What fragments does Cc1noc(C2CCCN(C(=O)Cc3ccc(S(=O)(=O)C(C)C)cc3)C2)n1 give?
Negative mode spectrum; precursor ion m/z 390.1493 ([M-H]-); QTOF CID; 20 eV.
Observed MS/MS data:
137.072 (0.06);
153.067 (0.06);
154.009 (0.05);
180.077 (0.03);
197.065 (1.00);
236.075 (0.05);
390.150 (0.59)
CCS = 205.1
